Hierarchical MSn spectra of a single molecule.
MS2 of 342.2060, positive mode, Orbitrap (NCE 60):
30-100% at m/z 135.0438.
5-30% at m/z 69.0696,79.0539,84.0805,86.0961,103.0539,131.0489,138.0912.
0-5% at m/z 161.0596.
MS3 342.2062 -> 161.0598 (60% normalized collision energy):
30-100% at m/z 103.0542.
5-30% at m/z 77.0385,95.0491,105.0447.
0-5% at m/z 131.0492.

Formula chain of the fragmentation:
C21H28NO3+ -(C11H19NO)-> C10H9O2+
ADDUCT	[M+H]+
FORMULA	C21H27NO3
SMILES	O=C(C=CCCCCC=Cc1ccc2c(c1)OCO2)N1CCCCC1
NAME	Pipernonaline
